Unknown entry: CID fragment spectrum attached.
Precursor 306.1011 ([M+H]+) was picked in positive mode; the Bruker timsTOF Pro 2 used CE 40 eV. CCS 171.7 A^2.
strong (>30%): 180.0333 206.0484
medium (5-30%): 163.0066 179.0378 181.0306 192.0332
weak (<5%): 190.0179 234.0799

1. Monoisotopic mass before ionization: 305.0931
2. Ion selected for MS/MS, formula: C15H17ClN3O2+
3. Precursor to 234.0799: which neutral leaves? C3H4O2
4. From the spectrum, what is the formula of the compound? C15H16ClN3O2
5. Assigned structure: CC(OCC1CC1)C(=O)Nc1ccc2cc(Cl)cnc2n1
